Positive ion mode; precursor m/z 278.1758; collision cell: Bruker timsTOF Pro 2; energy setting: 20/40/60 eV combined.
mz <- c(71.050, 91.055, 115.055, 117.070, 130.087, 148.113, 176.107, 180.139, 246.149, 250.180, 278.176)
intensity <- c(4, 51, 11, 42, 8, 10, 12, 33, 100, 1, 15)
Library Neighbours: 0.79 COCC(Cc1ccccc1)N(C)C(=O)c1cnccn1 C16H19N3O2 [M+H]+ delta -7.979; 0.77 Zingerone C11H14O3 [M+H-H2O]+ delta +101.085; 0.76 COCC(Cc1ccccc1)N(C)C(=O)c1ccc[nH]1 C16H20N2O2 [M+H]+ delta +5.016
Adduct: [M+H]+
Formula: C16H23NO3
Fragments: 246.149 C15H20NO2+, 180.139 C11H18NO+, 176.107 C11H14NO+, 148.113 C10H14N+, 130.087 C6H12NO2+, 117.070 C9H9+, 115.055 C9H7+, 91.055 C7H7+
Smiles: COCC(Cc1ccccc1)N(C)C(=O)C1CCCO1
Name: (2S)-N-(1-methoxy-3-phenylpropan-2-yl)-N-methyloxolane-2-carboxamide
